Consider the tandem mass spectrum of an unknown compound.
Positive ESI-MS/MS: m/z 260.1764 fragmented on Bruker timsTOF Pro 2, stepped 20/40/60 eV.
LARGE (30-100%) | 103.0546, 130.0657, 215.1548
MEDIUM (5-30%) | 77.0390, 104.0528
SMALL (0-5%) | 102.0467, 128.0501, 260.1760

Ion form [M+H]+; neutral M computed as 260.1764 - 1.0073 = 259.1691.
Mass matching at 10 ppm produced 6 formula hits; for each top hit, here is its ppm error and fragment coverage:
C12H22FN3O2 -1.9 ppm, 1%
C15H21N3O +2.6 ppm, 97%
C10H21F4N3 +7.6 ppm, 0%
C8H18FN9 +8.5 ppm, 45%
Only C15H21N3O explains m/z 215.1548, assigning it to C14H19N2+; C8H18FN9 does not.
The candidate C15H21N3O wins on explained fragment intensity; error +2.6 ppm, RDBE 7.
Assigned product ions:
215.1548 C14H19N2+, loss of formamide (or NH3 + CO) (CH3NO)
130.0657 C9H8N+, loss of C6H14N2O
103.0546 C8H7+, loss of C7H15N3O
77.0390 C6H5+, loss of C9H17N3O; phenyl
Q: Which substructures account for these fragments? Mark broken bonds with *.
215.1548 *C(C)(NCc1ccc(C#N)c(C)c1)C(C)C
130.0657 *Cc1ccc(C#N)c(C)c1
103.0546 *Cc1ccc(*)c(C)c1
What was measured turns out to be Cc1cc(CNC(C)(C(N)=O)C(C)C)ccc1C#N, i.e. C15H21N3O.
